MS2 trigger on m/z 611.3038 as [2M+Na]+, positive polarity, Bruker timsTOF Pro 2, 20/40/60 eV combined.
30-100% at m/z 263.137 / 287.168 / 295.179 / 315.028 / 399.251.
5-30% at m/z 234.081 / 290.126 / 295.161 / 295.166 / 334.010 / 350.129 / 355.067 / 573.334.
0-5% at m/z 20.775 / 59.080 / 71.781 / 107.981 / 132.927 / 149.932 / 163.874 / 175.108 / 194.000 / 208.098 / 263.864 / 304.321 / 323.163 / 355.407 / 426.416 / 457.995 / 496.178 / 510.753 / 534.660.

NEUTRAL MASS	294.1580
FORMULA	C15H22N2O4
SMILES	COCC1(CNC(=O)c2cc(C(N)=O)co2)CCCCC1
